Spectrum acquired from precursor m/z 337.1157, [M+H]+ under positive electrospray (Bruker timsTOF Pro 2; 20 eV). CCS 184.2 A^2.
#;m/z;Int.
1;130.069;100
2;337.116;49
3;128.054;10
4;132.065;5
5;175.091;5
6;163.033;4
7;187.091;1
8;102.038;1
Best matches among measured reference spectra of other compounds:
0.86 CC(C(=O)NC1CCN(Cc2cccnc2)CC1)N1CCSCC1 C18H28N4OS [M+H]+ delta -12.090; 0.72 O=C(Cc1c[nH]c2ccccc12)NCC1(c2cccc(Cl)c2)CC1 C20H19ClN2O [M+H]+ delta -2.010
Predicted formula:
C15H20N4OS2
Exercise: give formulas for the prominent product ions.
175.091 C7H15N2OS+; 163.033 C8H7N2S+; 130.069 C6H12NS+; 128.054 C6H10NS+
What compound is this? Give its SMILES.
CC(C(=O)N1CCc2c(sc(N)c2C#N)C1)N1CCSCC1
